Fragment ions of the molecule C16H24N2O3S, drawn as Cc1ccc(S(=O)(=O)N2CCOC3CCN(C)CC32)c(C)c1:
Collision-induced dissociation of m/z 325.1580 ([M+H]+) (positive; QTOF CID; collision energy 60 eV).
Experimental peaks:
#1 105.0706(100) <C8H9+>
#2 82.0658(74) <C5H8N+>
#3 77.0393(31) <C6H5+>
#4 96.0813(30) <C6H10N+>
#5 79.0547(30) <C6H7+>
#6 103.0548(27) <C8H7+>
#7 112.0761(19) <C6H10NO+>
#8 98.0604(16) <C5H8NO+>
#9 94.0656(14) <C6H8N+>
#10 98.0967(12) <C6H12N+>
#11 84.0811(9) <C5H10N+>
#12 80.0503(9) <C5H6N+>
#13 125.1079(9) <C7H13N2+>
#14 97.0888(7) <C6H11N+>
#15 155.1185(7) <C8H15N2O+>
#16 81.0578(6) <C5H7N+>
Ion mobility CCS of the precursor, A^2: 178.1
